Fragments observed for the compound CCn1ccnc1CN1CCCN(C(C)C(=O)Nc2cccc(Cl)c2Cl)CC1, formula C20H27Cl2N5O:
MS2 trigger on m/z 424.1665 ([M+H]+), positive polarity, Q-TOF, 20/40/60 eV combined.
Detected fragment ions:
109.0768:999[C6H9N2+] 424.1677:984[C20H28Cl2N5O+] 112.1003:441[C6H12N2+] 328.0979:268[C15H20Cl2N3O+] 81.0450:179[C4H5N2+] 139.1239:103[C8H15N2+] 96.0816:96[C6H10N+] 84.0811:92[C5H10N+] 70.0654:80[C4H8N+] 259.0399:75[C11H13Cl2N2O+] 235.1924:64[C13H23N4+] 254.0144:64[C12H10Cl2NO+]
Ion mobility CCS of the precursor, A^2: 199.9
